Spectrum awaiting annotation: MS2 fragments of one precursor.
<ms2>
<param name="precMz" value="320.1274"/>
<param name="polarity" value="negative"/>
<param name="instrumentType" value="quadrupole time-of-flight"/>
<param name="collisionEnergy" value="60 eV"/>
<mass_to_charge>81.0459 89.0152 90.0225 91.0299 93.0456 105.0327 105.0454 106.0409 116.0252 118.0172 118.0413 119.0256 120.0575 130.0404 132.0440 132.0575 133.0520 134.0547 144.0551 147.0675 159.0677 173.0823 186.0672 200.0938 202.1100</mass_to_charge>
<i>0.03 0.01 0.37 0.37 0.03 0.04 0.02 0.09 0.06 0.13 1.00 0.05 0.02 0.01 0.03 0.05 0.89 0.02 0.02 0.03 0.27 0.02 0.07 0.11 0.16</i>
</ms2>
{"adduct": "[M-H]-", "neutral_mass": "321.1338", "precursor_ion": "C16H14N7O-", "fragments": "133.0520 C6H5N4-, 118.0413 C6H4N3-, 90.0225 C5H2N2-", "formula": "C16H15N7O", "rdbe": "13", "groups": "amide; aniline nitrogen; nitrile; pyrrolidine; imidazole", "smiles": "N#Cc1cc(C(=O)N2CCC(Nc3ccc4nccn4n3)C2)c[nH]1"}
